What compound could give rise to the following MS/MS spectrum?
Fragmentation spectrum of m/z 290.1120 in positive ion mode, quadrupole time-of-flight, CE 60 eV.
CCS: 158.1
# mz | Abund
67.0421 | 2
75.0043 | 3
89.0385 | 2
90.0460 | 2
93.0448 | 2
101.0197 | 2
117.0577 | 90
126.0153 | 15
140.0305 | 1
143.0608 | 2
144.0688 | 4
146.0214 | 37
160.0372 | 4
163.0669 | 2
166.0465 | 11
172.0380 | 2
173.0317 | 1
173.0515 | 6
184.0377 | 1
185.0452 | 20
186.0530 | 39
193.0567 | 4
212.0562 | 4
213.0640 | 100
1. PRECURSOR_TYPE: [M+H]+
2. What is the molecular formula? C12H14F3N3O2
3. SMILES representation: COC1CC(C(N)=O)N(c2cc(C(F)(F)F)ccn2)C1
4. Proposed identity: (2S,4S)-4-methoxy-1-[4-(trifluoromethyl)pyridin-2-yl]pyrrolidine-2-carboxamide
